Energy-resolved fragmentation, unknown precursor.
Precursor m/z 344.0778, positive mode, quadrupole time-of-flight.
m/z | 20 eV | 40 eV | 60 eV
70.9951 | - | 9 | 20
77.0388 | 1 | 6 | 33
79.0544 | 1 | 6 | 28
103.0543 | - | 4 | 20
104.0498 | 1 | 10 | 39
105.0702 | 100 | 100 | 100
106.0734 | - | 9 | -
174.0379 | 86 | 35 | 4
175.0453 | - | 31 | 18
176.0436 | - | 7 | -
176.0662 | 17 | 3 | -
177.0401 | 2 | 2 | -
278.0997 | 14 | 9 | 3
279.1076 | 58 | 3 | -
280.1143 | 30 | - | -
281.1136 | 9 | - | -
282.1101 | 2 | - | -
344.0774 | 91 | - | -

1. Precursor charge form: [M+H]+
2. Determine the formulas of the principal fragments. 175.0453 C10H9NS+; 174.0379 C10H8NS+; 105.0702 C8H9+; 103.0543 C8H7+; 79.0544 C6H7+; 77.0388 C6H5+
3. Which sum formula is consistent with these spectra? C18H17NO2S2
4. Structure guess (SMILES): Cc1cccc(CS(=O)(=O)Cc2csc(-c3ccccc3)n2)c1
